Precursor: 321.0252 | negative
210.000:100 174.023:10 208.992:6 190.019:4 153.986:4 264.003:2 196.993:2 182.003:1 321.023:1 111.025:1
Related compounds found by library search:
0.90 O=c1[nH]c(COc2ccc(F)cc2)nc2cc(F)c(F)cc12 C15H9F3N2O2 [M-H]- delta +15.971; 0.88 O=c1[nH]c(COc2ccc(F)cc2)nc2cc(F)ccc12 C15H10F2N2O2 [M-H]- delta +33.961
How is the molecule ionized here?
[M-H]-
Assigned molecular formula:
C15H9ClF2N2O2
Detected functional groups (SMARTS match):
benzene ring, pyrimidine, aryl fluoride, aryl chloride
Suggested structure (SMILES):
c1(OCc2nc3cc(F)c(Cl)cc3c(=O)[nH]2)ccc(F)cc1
Instrument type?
Bruker timsTOF Pro 2
CE:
40 eV
Collision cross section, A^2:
168.2
